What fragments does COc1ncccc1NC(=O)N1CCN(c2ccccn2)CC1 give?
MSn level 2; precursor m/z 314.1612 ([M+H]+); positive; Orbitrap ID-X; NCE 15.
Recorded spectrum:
121.0759 : 3, 151.0502 : 17, 164.1183 : 100, 190.0976 : 24, 314.1614 : 6
